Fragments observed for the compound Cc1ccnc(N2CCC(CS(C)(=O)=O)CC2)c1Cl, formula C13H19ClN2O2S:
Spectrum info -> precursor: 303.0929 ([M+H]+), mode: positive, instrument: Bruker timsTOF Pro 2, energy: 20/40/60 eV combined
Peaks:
M/Z                   Relative intensity %
81.070                7.0
98.097                9.5
126.011               10.2
127.018               7.1
128.026               4.6
142.030               8.3
143.036               6.0
155.038               46.2
167.038               7.1
181.053               7.8
183.057               4.6
195.069               5.3
223.099               10.9
303.093               100.0
CCS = 162.1
